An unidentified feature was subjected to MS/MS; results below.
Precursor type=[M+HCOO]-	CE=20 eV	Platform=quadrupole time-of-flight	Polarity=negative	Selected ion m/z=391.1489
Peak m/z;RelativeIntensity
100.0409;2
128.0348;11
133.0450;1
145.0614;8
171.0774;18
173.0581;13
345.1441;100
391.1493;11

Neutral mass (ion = [M+HCOO]-): 391.1489 - 44.9982 = 346.1507 Da.
Considering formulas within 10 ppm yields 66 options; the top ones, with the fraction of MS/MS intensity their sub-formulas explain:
C16H21F3N2O3 +0.8 ppm, 100%
C14H23F5N2S +1.4 ppm, 100%
C12H20F2N8S +2.1 ppm, 100%
C14H26N4O2S2 +2.8 ppm, 100%
C19H20F2N2O2 +4.1 ppm, 100%
Equally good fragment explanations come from C16H21F3N2O3 and C14H23F5N2S. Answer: C16H21F3N2O3, with +0.8 ppm error and RDBE 6.
My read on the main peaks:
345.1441 C16H20F3N2O3-, loss of formic acid from the adduct (CH2O2)
171.0774 C7H11N2O3-, loss of C10H11F3O2
145.0614 C5H9N2O3-, loss of C12H13F3O2
128.0348 C5H6NO3-, loss of C12H16F3NO2
Fragments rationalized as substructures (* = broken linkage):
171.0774 *C(C)NC(=O)NC1COCC1O
145.0614 *NC(=O)NC1COCC1O
128.0348 *C(=O)NC1COCC1O
Record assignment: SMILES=CC(NC(=O)NC1COCC1O)C(C)c1ccccc1C(F)(F)F; formula=C16H21F3N2O3
